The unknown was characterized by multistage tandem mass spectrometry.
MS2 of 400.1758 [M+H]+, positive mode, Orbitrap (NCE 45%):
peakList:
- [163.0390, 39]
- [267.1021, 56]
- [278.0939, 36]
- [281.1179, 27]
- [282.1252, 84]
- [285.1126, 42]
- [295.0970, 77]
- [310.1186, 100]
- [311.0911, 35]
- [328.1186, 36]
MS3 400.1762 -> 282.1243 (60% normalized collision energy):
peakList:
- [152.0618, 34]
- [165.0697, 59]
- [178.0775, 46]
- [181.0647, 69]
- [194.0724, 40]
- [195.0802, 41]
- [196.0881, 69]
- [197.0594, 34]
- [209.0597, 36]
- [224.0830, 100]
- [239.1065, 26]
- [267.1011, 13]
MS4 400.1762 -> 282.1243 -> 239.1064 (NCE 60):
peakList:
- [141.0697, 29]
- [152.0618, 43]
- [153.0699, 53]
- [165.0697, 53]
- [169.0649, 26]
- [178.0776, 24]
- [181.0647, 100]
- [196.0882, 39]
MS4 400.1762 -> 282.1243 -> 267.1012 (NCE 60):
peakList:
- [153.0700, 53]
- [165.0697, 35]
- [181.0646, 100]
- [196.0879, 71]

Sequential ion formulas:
C22H26NO6+ -(C4H8NO3)-> C18H18O3+ -(C2H3O)-> C16H15O2+
C22H26NO6+ -(C4H8NO3)-> C18H18O3+ -(CH3)-> C17H15O3+
So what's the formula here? C22H25NO6. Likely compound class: Tropones. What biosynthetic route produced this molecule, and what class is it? Alkaloids; Tyrosine alkaloids; Phenethylisoquinoline alkaloids. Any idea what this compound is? colchicine. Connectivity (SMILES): COc1cc2c(c(OC)c1OC)-c1ccc(OC)c(=O)cc1C(NC(C)=O)CC2.
